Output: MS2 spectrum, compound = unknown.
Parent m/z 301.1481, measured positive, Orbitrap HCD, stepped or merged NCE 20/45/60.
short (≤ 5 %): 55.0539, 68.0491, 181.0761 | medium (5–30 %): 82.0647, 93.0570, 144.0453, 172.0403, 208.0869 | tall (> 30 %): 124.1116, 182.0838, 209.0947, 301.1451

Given [M+H]+, one obtains M = 301.1481 - 1.0073 = 300.1408 Da.
Even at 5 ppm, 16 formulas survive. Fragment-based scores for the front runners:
C16H20N4S -0.1 ppm, 67%
C10H19F3N4O3 -0.3 ppm, 5%
C14H22FN2O2P +1.8 ppm, 9%
C13H18F2N4O2 +3.5 ppm, 9%
C18H21ClN2 +5.0 ppm, 25%
Scoring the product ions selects C16H20N4S (mass error -0.1 ppm, RDBE 9).
Main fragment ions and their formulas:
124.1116 C8H14N+, loss of C8H7N3S
93.0570 C6H7N+, loss of C10H14N3S
82.0647 C5H8N+, loss of C11H13N3S
68.0491 C4H6N+, loss of C12H15N3S
55.0539 C4H7+, loss of C12H14N4S
Fragment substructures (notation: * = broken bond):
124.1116 *C1CC(C)N(C2CC2)C1
68.0491 *CN(*)C1CC1
Best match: CC1CC(Nc2nc(-c3ccccc3)ns2)CN1C1CC1 [C16H20N4S]
